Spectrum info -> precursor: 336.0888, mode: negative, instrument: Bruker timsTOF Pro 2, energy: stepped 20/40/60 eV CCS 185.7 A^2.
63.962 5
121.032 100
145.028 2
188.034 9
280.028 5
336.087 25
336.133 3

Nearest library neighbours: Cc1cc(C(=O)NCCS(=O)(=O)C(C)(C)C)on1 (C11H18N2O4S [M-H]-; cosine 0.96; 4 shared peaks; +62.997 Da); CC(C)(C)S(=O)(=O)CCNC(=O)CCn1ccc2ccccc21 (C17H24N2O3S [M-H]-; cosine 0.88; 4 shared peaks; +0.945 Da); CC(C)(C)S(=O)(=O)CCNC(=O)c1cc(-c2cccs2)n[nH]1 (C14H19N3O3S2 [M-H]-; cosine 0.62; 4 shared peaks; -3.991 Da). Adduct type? [M-H]-. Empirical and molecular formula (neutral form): C14H18F3NO3S. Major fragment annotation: 280.028 C10H9F3NO3S-; 188.034 C8H5F3NO-; 121.032 C4H9O2S-; 63.962 O2S-. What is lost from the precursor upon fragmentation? C4H8 (butene) to 280.028. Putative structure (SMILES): CC(C)(C)S(=O)(=O)CCNC(=O)c1cccc(C(F)(F)F)c1.
